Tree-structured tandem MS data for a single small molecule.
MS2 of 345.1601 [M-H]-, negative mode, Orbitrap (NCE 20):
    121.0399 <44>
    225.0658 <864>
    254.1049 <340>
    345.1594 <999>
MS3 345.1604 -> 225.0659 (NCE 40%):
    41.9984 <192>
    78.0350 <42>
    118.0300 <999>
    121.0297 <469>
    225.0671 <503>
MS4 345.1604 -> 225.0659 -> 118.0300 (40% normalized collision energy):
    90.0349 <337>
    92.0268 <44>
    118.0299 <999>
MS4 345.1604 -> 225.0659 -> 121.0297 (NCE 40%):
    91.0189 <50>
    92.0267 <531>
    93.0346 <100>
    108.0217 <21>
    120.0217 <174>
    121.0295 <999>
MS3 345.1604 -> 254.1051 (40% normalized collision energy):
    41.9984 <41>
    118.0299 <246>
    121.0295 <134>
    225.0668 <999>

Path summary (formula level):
C22H21N2O2- -(C9H12)-> C13H9N2O2- -(C6H5NO)-> C7H4NO-
C22H21N2O2- -(C7H7)-> C15H14N2O2-
Q: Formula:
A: C22H22N2O2
Q: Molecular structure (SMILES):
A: c1ccc(CC(NC(=O)c2ccncc2)c2ccc(OCC)cc2)cc1
Q: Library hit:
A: N-[1-(4-ethoxyphenyl)-2-phenylethyl]isonicotinamide
